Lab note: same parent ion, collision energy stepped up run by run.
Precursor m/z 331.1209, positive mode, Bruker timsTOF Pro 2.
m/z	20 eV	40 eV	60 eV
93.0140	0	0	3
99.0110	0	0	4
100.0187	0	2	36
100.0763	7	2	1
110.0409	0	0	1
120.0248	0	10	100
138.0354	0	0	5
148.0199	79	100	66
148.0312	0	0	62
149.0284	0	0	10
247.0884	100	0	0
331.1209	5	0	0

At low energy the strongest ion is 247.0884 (C13H12FN2O2+), but at high energy 120.0248 (C7H3FN+) outgrows it.
Question: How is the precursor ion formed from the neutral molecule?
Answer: [M+H]+
Question: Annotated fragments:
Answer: 247.0884 C13H12FN2O2+, 148.0199 C8H3FNO+, 120.0248 C7H3FN+, 100.0187 C7H2N+
Question: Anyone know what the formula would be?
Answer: C16H15FN4O3
Question: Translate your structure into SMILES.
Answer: Cc1noc(C2C(C)OCCN2C(=O)c2ccc(F)c(C#N)c2)n1
